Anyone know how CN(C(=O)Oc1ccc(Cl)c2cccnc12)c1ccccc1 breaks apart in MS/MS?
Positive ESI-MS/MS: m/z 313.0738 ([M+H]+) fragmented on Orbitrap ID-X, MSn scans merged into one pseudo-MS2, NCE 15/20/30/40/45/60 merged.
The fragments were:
51.0229 (47), 53.0385 (8), 65.0384 (7), 77.0384 (33, C6H5+), 79.0541 (15, C6H7+), 95.0490 (54), 99.0228 (6), 105.0446 (15), 106.0649 (100, C7H8N+), 126.0337 (12, C9H4N+), 127.0415 (33, C9H5N+), 134.0597 (76, C8H8NO+), 144.0443 (11, C9H6NO+), 154.0398 (8), 162.0104 (45, C9H5ClN+), 180.0210 (22, C9H7ClNO+), 206.0003 (57, C10H5ClNO2+), 271.0261 (12), 313.0731 (22, C17H14ClN2O2+)
